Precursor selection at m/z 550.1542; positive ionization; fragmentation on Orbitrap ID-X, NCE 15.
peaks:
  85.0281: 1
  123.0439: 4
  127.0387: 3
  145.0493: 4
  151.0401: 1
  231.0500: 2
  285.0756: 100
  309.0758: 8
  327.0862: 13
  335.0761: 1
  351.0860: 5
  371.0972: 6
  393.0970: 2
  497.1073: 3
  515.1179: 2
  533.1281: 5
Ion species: [M+NH4]+. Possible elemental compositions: C18H27ClF2N4O8S (-0.5 ppm), C13H28Cl2F2N8O6S (+1.1 ppm), C25H24O13 (-2.5 ppm), C15H28ClF3N4O9S (-2.6 ppm), C13H29ClF3N8O3PS2 (+4.0 ppm); 329 CHNOPSFCl formulas within 5 ppm. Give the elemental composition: C25H24O13. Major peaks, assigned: 533.1281 C25H25O13+, 371.0972 C16H19O10+, 327.0862 C18H15O6+, 309.0758 C18H13O5+, 285.0756 C16H13O5+. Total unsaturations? 14. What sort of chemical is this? Isoflavonoids / Furanoisoflavonoids. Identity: (-)-Maackiain-3-O-glucosyl-6''-O-malonate. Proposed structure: O=C(O)CC(=O)OCC1OC(Oc2ccc3c(c2)OCC2c4cc5c(cc4OC32)OCO5)C(O)C(O)C1O. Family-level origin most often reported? Fabaceae.
